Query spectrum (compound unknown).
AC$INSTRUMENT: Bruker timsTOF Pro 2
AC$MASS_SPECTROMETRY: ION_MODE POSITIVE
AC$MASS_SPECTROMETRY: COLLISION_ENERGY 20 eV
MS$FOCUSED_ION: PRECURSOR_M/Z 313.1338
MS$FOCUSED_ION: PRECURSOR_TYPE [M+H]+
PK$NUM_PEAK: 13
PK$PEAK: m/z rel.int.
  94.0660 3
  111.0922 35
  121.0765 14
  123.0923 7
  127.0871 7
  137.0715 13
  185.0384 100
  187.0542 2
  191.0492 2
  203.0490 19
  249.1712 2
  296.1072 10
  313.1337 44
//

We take [M+H]+, so the intact neutral weighs 313.1338 - 1.0073 = 312.1265 Da.
Taking C13H20N4O3S from the 40 candidates at 10 ppm (+2.9 ppm error, RDBE 6).
Explaining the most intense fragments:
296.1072 C13H18N3O3S+, loss of ammonia (H3N)
185.0384 C7H9N2O2S+, loss of C6H12N2O
127.0871 C6H11N2O+, loss of C7H10N2O2S
123.0923 C7H11N2+, loss of C6H10N2O3S
121.0765 C7H9N2+, loss of C6H12N2O3S
111.0922 C6H11N2+, loss of C7H10N2O3S
94.0660 C6H8N+, loss of C7H13N3O3S
Here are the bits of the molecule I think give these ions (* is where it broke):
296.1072 *C(=O)CC1CCN(S(=O)(=O)c2ccc(N(C)C)nc2)C1
185.0384 *S(=O)(=O)c1ccc(N(C)C)nc1
127.0871 *N1CCC(CC(N)=O)C1
123.0923 *c1ccc(N(C)C)nc1
This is 2-(1-{[6-(dimethylamino)pyridin-3-yl]sulfonyl}pyrrolidin-3-yl)acetamide (C13H20N4O3S): C(C(N)=O)C1CCN(S(=O)(=O)c2ccc(N(C)C)nc2)C1
